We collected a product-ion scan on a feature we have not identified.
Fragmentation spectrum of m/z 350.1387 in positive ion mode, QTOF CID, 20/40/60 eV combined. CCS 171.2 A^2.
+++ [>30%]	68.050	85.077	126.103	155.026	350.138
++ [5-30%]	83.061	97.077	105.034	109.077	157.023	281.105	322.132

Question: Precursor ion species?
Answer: [M+H]+
Question: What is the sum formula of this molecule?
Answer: C16H20ClN5O2
Question: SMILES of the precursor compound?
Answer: NC1CN(C(=O)CCc2ccc(OC)c(Cl)c2)CC1n1ccnn1
Question: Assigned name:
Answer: 1-[(3R,4S)-3-amino-4-(1H-1,2,3-triazol-1-yl)pyrrolidin-1-yl]-3-(3-chloro-4-methoxyphenyl)propan-1-one
